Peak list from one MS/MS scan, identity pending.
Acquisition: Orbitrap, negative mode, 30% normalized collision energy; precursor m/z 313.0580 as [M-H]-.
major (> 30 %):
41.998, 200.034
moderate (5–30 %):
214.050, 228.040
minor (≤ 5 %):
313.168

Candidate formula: C14H10N4O5
SMILES: [O-][N+](=O)c1ccc(-c2ccc(C=NN3CC(=O)NC3=O)o2)cc1
Compound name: dantrolene
